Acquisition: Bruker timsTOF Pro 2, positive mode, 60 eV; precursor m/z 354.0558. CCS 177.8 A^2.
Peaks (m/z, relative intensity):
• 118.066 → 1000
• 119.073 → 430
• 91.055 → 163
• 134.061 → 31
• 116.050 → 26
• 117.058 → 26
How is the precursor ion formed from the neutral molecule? [M+H]+
Anyone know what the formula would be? C16H16ClNO4S
Output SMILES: COc1cc(S(=O)(=O)N2CCc3ccccc32)c(OC)cc1Cl
